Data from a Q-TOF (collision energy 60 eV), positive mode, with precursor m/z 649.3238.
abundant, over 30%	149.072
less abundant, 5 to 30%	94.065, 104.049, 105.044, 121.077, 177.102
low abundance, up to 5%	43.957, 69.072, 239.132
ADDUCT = [2M+H]+
NEUTRAL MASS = 324.1586
FORMULA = C18H20N4O2
GROUPS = amide; lactam; benzene ring; pyrazole
SMILES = C1(C)CN(C(=O)C2CC2c2cnn(C)c2)c2ccccc2NC1=O
